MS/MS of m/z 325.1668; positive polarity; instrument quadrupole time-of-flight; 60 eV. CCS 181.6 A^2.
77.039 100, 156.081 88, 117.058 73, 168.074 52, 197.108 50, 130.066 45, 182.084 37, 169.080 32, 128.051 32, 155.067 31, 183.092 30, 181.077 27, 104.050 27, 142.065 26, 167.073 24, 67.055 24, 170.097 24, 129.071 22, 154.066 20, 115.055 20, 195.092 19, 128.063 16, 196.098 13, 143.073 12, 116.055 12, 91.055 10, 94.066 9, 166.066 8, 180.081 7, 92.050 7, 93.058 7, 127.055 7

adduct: [M+H]+
neutral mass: 324.1586
candidate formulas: C18H20N4O2 (+2.8 ppm), C17H25ClN2O2 (-2.9 ppm), C14H26ClFN2O3 (-6.4 ppm); 33 CHNOPSFCl formulas within 10 ppm
formula: C18H20N4O2
precursor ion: C18H21N4O2+
fragments: 197.108 C13H13N2+, 182.084 C12H10N2+, 77.039 C6H5+
groups: benzene ring; pyrazole
smiles: CCCc1nn(Cc2nn(-c3ccccc3)c3c2CCC3)c(=O)o1
name: 3-({1-phenyl-1H,4H,5H,6H-cyclopenta[c]pyrazol-3-yl}methyl)-5-propyl-2,3-dihydro-1,3,4-oxadiazol-2-one
